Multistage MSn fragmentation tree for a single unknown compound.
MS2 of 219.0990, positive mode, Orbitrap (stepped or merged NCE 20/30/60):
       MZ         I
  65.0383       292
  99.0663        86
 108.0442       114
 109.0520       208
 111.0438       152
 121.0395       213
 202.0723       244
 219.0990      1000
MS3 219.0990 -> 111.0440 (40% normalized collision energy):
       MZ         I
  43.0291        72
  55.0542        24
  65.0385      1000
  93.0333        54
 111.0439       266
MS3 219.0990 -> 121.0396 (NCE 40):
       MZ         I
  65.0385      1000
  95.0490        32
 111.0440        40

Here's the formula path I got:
C9H11N6O+ -(C3H6N4)-> C6H5N2O+
Q: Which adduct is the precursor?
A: [M+H]+
Q: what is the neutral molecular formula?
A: C9H10N6O
Q: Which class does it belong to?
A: Phenols / 1-hydroxy-2-unsubstituted benzenoids
Q: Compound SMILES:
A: Nc1n[nH]c(N)c1N=Nc1ccc(O)cc1
